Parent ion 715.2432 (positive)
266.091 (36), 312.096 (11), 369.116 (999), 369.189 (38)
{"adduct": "[2M+Na]+", "neutral_mass": "346.1277", "formula": "C16H18N4O5", "groups": "carboxylic acid; amide; methoxy; benzene ring; pyrazole", "smiles": "C(=O)(CNC(=O)c1ccn(-c2cc(C)ccc2OC)n1)NCC(=O)O", "instrument": "Bruker timsTOF Pro 2", "collision_energy": "20/40/60 eV combined", "ccs": "264.2"}
